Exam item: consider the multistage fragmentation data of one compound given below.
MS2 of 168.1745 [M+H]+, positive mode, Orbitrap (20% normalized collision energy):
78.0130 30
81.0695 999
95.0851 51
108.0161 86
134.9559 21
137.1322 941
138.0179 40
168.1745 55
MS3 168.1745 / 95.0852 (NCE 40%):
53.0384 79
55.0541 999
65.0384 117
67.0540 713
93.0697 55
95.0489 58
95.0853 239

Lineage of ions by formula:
C11H22N+, minus C4H11N gives C7H11+
1. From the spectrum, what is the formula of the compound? C11H21N
2. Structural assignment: CNC1(C)C2CCC(C2)C1(C)C
3. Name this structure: N,2,3,3-tetramethylbicyclo[2.2.1]heptan-2-amine
4. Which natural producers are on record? Wettsteinia inversa
